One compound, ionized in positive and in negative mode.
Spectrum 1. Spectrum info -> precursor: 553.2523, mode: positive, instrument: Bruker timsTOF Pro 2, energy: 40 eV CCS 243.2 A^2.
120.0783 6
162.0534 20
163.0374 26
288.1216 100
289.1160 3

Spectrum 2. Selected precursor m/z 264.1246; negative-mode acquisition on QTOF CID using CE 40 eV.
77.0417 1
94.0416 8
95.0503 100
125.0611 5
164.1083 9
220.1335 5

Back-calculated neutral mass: 265.1315 from 553.2523 as [2M+Na]+, 265.1319 from 264.1246 as [M-H]-.
{"formula": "C14H19NO4", "fragments": "from the [M-H]- precursor, 220.1335 C13H18NO2-; 164.1083 C10H14NO-; 125.0611 C7H9O2-; 95.0503 C6H7O-; 94.0416 C6H6O-", "smiles": "CCc1ccc(C(=O)NC2(C(=O)O)CCCCC2)o1"}
